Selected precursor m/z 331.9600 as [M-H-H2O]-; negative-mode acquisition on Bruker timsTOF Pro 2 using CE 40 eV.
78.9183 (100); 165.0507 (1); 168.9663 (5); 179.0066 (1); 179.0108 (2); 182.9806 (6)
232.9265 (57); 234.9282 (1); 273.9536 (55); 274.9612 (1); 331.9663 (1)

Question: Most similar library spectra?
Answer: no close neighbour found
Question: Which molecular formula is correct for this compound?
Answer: C11H14BrNO5S
Question: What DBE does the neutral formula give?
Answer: 5
Question: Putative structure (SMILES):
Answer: Cc1cc(Br)cc(S(=O)(=O)NC(CCO)C(=O)O)c1
